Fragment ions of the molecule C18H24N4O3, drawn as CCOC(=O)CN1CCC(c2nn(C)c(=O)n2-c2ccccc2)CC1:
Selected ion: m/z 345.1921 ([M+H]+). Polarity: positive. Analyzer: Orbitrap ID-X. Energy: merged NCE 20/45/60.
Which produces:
strong (>30%): 228.113 271.155 345.192
medium (5-30%): 70.065 96.080 188.082 213.089 317.161
